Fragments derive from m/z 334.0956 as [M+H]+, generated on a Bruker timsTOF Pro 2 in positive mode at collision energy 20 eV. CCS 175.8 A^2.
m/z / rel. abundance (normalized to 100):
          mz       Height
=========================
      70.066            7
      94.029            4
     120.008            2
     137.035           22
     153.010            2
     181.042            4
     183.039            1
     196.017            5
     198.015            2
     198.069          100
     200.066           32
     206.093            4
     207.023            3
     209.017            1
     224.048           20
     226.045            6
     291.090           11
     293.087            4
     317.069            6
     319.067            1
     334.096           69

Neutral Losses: CHNO (isocyanic acid) to 291.090
Formula: C16H16ClN3O3
Smiles: NC(=O)c1c[nH]c(C(=O)N2CCC(Oc3cccc(Cl)c3)C2)c1
